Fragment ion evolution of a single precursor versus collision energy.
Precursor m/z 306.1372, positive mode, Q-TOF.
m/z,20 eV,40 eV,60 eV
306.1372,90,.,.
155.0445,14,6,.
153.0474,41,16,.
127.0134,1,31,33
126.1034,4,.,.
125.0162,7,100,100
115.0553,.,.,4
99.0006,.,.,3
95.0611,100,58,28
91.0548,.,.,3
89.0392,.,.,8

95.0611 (C5H7N2+) is most intense at low collision energy but is overtaken by 125.0162 (C7H6Cl+) at high collision energy.
Q: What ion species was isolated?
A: [M+H]+
Q: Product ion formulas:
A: 153.0474 C9H10Cl+; 125.0162 C7H6Cl+; 95.0611 C5H7N2+
Q: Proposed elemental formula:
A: C16H20ClN3O
Q: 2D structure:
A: CN(Cc1nccn1C)C(=O)C(C)(C)c1ccccc1Cl
